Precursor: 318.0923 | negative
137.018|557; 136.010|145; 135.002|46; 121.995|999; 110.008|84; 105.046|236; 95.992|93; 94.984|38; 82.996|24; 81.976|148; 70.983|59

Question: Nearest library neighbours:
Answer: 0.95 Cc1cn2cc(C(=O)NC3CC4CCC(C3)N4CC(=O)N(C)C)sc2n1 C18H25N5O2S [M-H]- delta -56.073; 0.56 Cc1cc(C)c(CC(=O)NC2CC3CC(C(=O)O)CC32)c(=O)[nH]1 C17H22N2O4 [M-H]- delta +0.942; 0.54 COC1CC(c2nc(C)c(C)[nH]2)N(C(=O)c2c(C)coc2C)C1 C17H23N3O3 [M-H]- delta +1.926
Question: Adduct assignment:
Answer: [M-H]-
Question: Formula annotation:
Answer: C15H17N3O3S
Question: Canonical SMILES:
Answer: Cc1cn2cc(C(=O)N3CC(C(=O)O)C(C4CC4)C3)sc2n1
Question: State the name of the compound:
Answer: rac-(3R,4R)-4-cyclopropyl-1-{6-methylimidazo[2,1-b][1,3]thiazole-2-carbonyl}pyrrolidine-3-carboxylic acid
Question: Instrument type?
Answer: Bruker timsTOF Pro 2
Question: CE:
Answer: 60 eV
Question: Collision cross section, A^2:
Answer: 179.0
